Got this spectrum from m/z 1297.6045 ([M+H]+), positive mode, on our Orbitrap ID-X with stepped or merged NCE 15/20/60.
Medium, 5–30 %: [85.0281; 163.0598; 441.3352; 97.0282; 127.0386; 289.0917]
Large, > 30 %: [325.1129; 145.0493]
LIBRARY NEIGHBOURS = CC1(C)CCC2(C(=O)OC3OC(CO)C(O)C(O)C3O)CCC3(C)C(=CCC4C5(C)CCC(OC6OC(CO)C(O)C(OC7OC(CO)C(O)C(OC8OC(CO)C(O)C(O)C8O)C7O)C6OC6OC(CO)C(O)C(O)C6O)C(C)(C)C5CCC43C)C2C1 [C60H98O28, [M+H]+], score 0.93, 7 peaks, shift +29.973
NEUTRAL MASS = 1296.5986
FORMULA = C60H96O30
FRAGMENTS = 325.1129 C12H21O10+, 145.0493 C6H9O4+, 85.0281 C4H5O2+
RDBE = 13
CLASS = Terpene glycosides
SMILES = CC1(C)CCC2(C(=O)OC3OC(COC4OC(CO)C(O)C(O)C4OC4OC(CO)C(O)C(O)C4O)C(O)C(OC4OC(CO)C(O)C(O)C4O)C3O)CCC3(C)C(=CCC4C5(C)CCC(O)C(C)(C(=O)OC6OC(CO)C(O)C(O)C6O)C5CCC43C)C2C1
REPORTED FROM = Gypsophila vaccaria, Gypsophila arabica
